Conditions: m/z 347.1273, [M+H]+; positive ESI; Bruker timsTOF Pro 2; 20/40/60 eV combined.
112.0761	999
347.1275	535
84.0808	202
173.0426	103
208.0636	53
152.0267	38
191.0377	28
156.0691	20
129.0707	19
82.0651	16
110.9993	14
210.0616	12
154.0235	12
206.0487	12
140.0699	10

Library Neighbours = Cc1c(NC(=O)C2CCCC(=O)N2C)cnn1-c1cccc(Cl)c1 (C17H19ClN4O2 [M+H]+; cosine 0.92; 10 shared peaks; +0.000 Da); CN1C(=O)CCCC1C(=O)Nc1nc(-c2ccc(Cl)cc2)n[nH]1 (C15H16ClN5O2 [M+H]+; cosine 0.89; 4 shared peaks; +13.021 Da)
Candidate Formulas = C17H19ClN4O2 (+1.1 ppm), C16H19N4O3P (+1.6 ppm), C15H23O7P (+5.4 ppm), C8H20F2N8OS2 (+8.9 ppm), C11H26N2O6S2 (-9.3 ppm); 87 CHNOPSFCl formulas within 10 ppm
Formula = C17H19ClN4O2
Precursor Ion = C17H20ClN4O2+
Fragments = 208.0636 C10H11ClN3+; 112.0761 C6H10NO+; 84.0808 C5H10N+
Smiles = Cc1c(NC(=O)C2CCCC(=O)N2C)cnn1-c1ccc(Cl)cc1
